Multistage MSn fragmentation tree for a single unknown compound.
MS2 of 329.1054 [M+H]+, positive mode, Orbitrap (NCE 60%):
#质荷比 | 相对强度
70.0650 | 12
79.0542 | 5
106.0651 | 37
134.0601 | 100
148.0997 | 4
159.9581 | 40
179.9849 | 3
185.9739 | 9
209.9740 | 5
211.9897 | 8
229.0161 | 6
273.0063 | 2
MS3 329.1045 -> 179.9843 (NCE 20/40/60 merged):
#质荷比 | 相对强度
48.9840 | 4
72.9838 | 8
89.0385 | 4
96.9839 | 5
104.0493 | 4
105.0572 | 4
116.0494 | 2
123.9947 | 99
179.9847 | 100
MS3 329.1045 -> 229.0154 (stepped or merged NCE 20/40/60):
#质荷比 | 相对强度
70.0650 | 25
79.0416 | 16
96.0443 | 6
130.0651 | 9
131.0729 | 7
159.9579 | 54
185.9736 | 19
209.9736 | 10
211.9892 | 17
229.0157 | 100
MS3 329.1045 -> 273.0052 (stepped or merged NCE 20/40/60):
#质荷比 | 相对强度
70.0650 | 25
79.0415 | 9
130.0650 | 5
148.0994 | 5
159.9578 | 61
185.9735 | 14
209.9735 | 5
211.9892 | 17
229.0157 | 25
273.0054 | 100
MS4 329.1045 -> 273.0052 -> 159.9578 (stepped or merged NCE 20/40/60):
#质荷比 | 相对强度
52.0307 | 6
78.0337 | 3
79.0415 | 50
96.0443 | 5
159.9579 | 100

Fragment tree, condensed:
C18H18ClN2O2+ -(C10H15N)-> C8H3ClNO2+
Give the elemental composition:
C18H17ClN2O2
Connectivity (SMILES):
Cc1cc(N)ccc1C(=O)N1CCCC(=O)c2cc(Cl)ccc21
